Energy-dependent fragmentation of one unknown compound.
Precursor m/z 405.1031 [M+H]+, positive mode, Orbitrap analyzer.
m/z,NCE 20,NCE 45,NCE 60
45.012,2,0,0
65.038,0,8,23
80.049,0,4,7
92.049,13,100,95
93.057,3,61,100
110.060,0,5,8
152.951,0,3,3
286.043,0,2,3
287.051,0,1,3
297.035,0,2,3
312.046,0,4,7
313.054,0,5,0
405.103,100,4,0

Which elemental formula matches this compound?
C21H14ClFN6
Compound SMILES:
N#Cc1cnc2cnc(NCc3cccnc3)cc2c1Nc1ccc(F)c(Cl)c1
What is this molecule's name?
Tpl2 Kinase Inhibitor
